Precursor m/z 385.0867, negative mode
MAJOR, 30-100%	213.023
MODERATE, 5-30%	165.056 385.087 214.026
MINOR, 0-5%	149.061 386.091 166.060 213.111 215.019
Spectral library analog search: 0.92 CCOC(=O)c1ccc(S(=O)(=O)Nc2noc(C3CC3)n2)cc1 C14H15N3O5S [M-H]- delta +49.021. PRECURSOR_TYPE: [M-H]-. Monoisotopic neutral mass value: 386.0936. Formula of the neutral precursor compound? C19H18N2O5S. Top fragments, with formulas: 213.023 C9H9O4S-, 149.061 C9H9O2-. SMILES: CCOC(=O)c1ccc(S(=O)(=O)Nc2c(C)noc2-c2ccccc2)cc1. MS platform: Bruker timsTOF Pro 2. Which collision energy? 20 eV. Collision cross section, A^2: 184.3.
